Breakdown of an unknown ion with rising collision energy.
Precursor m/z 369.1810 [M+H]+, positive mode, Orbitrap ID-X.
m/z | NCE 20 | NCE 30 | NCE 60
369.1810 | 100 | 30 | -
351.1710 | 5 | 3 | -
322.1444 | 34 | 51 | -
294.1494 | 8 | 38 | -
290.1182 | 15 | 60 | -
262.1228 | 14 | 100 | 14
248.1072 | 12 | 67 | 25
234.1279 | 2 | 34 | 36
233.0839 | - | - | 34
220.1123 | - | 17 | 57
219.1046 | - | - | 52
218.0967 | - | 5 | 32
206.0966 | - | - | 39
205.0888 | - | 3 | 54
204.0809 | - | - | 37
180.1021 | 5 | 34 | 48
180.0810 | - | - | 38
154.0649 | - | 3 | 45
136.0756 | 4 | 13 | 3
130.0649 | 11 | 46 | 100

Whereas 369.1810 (C21H25N2O4+) is the most intense fragment under gentle conditions, 130.0649 (C9H8N+) prevails under harsh ones.
1. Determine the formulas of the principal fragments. 322.1444 C20H20NO3+; 294.1494 C19H20NO2+; 290.1182 C19H16NO2+; 262.1228 C18H16NO+; 248.1072 C17H14NO+; 234.1279 C17H16N+; 233.0839 C16H11NO+; 220.1123 C16H14N+
2. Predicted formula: C21H24N2O4
3. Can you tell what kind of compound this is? Vobasan alkaloids
4. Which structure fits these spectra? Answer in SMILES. C1(=O)CC2C(=CC)C[N+](C)([O-])C(Cc3c1[nH]c1ccccc31)C2C(=O)OC
